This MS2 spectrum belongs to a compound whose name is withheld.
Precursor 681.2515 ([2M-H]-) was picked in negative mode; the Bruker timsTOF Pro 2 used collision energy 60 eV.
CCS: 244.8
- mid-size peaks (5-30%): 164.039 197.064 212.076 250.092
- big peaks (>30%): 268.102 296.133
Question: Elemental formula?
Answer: C16H23NO5S
Question: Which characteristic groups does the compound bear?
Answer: carboxylic acid; alcohol; sulfonamide; benzene ring; pyrrolidine
Question: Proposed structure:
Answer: Cc1cc(C)c(S(=O)(=O)N2CCC(O)C2C)c(C)c1CC(=O)O
